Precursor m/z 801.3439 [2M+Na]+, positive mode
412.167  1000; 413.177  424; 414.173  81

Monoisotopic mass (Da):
389.1773
Which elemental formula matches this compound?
C20H27N3O3S
Which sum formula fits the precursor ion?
C40H54N6NaO6S2+
MS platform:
Bruker timsTOF Pro 2
CE:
40 eV
CCS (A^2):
278.5
